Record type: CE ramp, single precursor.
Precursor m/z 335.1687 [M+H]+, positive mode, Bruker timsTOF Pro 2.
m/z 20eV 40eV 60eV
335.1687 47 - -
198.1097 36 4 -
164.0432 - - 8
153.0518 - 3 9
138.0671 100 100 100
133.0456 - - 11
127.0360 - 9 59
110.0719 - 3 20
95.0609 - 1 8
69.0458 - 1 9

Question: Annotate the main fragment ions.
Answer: 198.1097 C11H14F2N+; 138.0671 C6H8N3O+; 127.0360 C7H5F2+
Question: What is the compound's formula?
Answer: C17H20F2N4O
Question: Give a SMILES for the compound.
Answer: Cc1cn(C)nc1NC(=O)N1CCCC(c2ccc(F)c(F)c2)C1
